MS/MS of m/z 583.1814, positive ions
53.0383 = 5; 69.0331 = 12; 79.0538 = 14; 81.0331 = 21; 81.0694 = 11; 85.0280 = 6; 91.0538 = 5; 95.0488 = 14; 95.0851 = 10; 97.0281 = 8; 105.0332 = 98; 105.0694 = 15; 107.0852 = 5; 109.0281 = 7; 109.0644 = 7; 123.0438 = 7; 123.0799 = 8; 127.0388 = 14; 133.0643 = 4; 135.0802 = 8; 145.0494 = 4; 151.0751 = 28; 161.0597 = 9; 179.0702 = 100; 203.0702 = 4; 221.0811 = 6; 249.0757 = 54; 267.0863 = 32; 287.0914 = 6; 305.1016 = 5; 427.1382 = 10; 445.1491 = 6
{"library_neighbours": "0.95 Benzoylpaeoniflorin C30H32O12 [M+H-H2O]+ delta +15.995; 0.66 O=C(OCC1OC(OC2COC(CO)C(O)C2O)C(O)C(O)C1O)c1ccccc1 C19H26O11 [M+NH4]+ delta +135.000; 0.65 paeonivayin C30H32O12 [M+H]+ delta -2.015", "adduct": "[M+H-H2O]+", "formula": "C30H32O13", "precursor_ion": "C30H31O12+", "class": "Prenol lipids", "name": "Benzoyloxypaeoniflorin", "smiles": "CC12CC3(O)OC(O1)C1(COC(=O)c4ccc(O)cc4)C3CC21OC1OC(COC(=O)c2ccccc2)C(O)C(O)C1O", "main_family": "Paeoniaceae", "instrument": "Orbitrap ID-X", "collision_energy": "NCE 15/20/60 merged"}
